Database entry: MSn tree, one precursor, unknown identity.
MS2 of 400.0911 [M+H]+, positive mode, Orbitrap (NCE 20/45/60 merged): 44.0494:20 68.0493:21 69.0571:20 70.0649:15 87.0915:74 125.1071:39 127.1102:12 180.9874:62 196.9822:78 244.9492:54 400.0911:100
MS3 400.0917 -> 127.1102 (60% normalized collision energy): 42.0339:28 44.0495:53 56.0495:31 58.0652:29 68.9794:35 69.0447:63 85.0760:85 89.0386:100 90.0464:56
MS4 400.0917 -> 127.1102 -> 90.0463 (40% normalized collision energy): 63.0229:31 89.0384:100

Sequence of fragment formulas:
C17H23ClN3O2S2+ -(C11H10ClO2S2)-> C6H13N3+
Elemental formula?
C17H22ClN3O2S2
Best-matching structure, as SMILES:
Cc1sc2ccc(Cl)cc2c1S(=O)(=O)N1CCC(N2CCNCC2)C1
